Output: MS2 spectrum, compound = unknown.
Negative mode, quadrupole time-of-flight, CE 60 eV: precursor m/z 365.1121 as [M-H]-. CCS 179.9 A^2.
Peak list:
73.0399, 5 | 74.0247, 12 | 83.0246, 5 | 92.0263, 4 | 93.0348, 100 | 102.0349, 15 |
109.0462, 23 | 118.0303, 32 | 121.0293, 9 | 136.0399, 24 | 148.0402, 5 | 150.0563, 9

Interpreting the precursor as [M-H]- gives M = 365.1121 + 1.0073, i.e. 366.1194 Da.
Formula: C18H17F3N2O3, +0.7 ppm, RDBE 10 (one of 117 candidates at 10 ppm).
My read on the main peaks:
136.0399 C7H6NO2-, loss of C11H10F3NO
118.0303 C7H4NO-, loss of C11H12F3NO2
109.0462 C7H6F-, loss of C11H10F2N2O3
102.0349 C7H4N-, loss of C11H12F3NO3
93.0348 C6H5O-, loss of C12H11F3N2O2
Rough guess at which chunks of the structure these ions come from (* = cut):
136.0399 *NC(=O)c1ccccc1O*
118.0303 *NC(=O)c1ccccc1*
109.0462 *Cc1ccc(F)cc1
93.0348 *Oc1ccccc1*
The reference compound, O=C(CNC(=O)c1ccccc1OC(F)F)NCCc1ccc(F)cc1, has the formula C18H17F3N2O3.
